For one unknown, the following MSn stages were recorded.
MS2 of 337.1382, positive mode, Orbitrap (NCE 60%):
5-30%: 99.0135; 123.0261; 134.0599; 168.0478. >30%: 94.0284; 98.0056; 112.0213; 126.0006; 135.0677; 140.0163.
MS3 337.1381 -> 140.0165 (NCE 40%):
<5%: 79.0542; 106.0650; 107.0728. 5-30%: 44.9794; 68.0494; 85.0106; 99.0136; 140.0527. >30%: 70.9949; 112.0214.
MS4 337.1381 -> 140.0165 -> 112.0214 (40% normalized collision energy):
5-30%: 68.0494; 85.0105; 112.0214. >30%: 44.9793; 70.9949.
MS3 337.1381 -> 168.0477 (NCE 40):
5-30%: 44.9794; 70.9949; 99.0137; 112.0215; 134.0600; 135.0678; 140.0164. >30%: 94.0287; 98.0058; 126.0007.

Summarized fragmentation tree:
C17H22FN2O2S+ -(C11H16FNO)-> C6H6NOS+ -(CO)-> C5H6NS+
C17H22FN2O2S+ -(C9H12FNO)-> C8H10NOS+
ADDUCT: [M+H]+
FORMULA: C17H21FN2O2S
SMILES: CC(O)(CNCc1cnc(C2CCCO2)s1)c1ccc(F)cc1
